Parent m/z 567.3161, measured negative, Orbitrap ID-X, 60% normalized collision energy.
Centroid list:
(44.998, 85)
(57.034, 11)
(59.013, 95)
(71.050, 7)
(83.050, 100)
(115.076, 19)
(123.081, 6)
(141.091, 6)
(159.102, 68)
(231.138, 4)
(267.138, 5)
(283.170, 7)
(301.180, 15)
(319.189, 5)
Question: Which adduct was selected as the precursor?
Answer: [M+HCOO]-
Question: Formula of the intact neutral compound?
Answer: C29H46O8
Question: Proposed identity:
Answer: 3-O-Acetyl-20-hydroxyecdysone
Question: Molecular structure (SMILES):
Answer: CC(=O)OC1CC2C(=O)C=C3C(CCC4(C)C(C(C)(O)C(O)CCC(C)(C)O)CCC34O)C2(C)CC1O
Question: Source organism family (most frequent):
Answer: Asteraceae
